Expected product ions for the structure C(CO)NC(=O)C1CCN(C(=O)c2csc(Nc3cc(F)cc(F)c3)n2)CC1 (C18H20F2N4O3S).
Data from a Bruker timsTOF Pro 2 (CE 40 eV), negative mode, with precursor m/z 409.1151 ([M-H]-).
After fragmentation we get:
[128.031, 3]
[153.027, 71]
[169.098, 3]
[169.988, 6]
[171.114, 7]
[177.027, 4]
[184.004, 5]
[211.015, 11]
[253.012, 3]
[254.020, 8]
[266.020, 3]
[322.082, 6]
[348.061, 14]
[409.115, 100]
CCS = 190.3
